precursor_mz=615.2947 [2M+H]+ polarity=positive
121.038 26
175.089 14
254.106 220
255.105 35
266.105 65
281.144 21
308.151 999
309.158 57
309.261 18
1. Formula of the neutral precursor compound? C17H17N5O
2. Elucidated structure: O=C(Nc1ccc2nc[nH]c2c1)c1ccc(NCC2CC2)nc1
3. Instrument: Bruker timsTOF Pro 2
4. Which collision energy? 40 eV
5. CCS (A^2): 262.4
